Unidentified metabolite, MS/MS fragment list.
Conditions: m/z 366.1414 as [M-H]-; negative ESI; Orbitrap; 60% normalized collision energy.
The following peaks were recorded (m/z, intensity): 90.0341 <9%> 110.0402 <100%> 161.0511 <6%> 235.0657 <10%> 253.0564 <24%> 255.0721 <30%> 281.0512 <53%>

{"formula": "C21H19F2N3O", "rdbe": "13", "smiles": "O=C(c1cnc2ccc(F)cc2c1Nc1cccc(F)c1)N1CCCCC1"}
